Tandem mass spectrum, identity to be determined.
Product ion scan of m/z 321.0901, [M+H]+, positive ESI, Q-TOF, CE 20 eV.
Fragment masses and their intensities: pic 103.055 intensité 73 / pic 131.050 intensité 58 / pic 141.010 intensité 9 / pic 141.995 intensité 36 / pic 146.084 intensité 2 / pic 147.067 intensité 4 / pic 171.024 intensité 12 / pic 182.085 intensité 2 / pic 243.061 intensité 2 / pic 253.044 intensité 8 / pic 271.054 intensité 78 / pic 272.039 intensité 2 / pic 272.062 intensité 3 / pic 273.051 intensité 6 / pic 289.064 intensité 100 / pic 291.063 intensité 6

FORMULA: C15H16N2O4S
SMILES: COC(C)(C(=O)NCc1nc(C(=O)O)cs1)c1ccccc1
